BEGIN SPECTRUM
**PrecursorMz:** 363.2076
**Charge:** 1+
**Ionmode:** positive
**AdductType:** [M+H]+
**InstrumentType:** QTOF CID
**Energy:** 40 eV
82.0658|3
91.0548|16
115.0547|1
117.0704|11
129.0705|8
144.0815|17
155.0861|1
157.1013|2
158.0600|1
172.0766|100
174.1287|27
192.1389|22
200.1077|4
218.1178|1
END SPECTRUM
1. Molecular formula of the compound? C23H26N2O2
2. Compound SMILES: Cc1cc(C)c2cc(C(=O)N3CCCC(CO)(c4ccccc4)C3)[nH]c2c1
